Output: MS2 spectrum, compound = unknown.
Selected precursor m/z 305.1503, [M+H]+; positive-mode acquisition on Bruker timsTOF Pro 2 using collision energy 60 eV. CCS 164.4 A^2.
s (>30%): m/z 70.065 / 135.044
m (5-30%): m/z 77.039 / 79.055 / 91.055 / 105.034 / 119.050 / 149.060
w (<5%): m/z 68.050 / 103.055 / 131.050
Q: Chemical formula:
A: C16H20N2O4
Q: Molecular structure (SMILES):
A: C(CC(=O)N1CCCC1C(=O)NC)c1cccc2c1OCO2
Q: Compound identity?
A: 1-[3-(1,3-dioxaindan-4-yl)propanoyl]-N-methylpyrrolidine-2-carboxamide
